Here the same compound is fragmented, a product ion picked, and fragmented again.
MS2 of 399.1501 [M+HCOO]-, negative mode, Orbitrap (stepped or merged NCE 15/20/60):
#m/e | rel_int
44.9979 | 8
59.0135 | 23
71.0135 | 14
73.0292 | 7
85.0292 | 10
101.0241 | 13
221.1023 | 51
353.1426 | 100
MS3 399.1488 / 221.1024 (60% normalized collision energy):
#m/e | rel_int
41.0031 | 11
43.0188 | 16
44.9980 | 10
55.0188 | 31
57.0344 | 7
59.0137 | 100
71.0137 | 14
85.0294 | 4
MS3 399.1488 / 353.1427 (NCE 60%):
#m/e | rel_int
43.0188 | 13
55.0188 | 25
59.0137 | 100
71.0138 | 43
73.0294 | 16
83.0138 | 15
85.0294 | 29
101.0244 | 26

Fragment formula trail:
C15H27O12-, minus C6H10O6 gives C9H17O6-
C15H27O12-, minus CH2O2 gives C14H25O10-
Question: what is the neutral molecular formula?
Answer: C14H26O10
Question: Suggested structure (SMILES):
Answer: CCCOC1OC(CO)C(O)C(O)C1OC1OCC(O)C(O)C1O
